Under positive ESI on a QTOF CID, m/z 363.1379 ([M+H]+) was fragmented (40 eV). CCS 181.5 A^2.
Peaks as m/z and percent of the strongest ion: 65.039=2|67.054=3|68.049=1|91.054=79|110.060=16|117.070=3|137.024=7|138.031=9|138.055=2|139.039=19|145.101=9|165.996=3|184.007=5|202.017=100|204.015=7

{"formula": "C18H22N2O4S", "smiles": "Cc1oc(C)c(S(N)(=O)=O)c1C(=O)NCC1(c2ccccc2)CCC1", "name": "2,5-dimethyl-N-[(1-phenylcyclobutyl)methyl]-4-sulfamoylfuran-3-carboxamide"}
